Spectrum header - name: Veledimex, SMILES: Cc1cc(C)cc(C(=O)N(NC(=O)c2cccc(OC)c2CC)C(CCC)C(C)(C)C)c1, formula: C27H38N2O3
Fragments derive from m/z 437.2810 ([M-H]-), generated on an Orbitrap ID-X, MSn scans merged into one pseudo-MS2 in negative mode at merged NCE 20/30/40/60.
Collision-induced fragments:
149.0603: 100, 437.2791: 76, 105.0707: 36, 260.2008: 5
